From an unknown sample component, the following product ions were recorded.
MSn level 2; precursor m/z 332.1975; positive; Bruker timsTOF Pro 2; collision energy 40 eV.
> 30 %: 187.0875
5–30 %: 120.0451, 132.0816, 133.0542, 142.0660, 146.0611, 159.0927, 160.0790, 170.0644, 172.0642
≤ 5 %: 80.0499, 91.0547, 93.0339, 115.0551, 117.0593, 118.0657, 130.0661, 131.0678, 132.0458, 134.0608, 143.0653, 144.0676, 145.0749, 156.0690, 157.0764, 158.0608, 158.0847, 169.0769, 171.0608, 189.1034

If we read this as [M+H]+, the neutral should be 332.1975 - 1.0073 = 331.1902 Da.
10 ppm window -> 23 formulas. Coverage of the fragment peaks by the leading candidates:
C10H27ClFN7O2 +1.0 ppm, 41%
C9H27FN7O3P +1.6 ppm, 69%
C18H25N3O3 +1.9 ppm, 81%
C14H29F3NO2P +4.3 ppm, 48%
Highest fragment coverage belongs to C18H25N3O3, which deviates by +1.9 ppm and has RDBE 8.
The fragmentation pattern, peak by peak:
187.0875 C11H11N2O+, loss of C7H15NO2
172.0642 C10H8N2O+, loss of C8H18NO2
159.0927 C10H11N2+, loss of C8H15NO3
142.0660 C10H8N+, loss of C8H18N2O3
Which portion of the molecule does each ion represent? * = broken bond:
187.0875 *Cc1ccnn1-c1ccccc1OC
172.0642 *c1ccnn1-c1ccccc1OC
159.0927 *Cc1ccnn1-c1ccccc1*
Which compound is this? 5-{[(2S,4S)-4-methoxy-2-(methoxymethyl)pyrrolidin-1-yl]methyl}-1-(2-methoxyphenyl)-1H-pyrazole, C18H25N3O3, SMILES COCC1CC(OC)CN1Cc1ccnn1-c1ccccc1OC.
